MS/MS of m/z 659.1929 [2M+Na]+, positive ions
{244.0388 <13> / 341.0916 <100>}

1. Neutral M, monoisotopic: 318.1016
2. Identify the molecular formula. C16H15FN2O4
3. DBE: 10
4. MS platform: Bruker timsTOF Pro 2
5. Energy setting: 40 eV
6. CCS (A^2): 230.5
